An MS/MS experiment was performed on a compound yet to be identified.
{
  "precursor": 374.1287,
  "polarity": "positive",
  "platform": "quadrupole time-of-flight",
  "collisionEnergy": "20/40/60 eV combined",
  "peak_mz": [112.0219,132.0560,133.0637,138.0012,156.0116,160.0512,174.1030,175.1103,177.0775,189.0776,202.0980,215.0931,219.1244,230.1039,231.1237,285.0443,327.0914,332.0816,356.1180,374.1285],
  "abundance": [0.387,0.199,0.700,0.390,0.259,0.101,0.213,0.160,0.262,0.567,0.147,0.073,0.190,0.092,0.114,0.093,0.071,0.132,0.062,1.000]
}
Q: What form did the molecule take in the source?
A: [M+H]+
Q: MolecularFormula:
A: C17H19N5O3S
Q: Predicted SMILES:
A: Cc1cc(C(=O)NCCc2nc(C(=O)O)cs2)c2cnn(C(C)C)c2n1
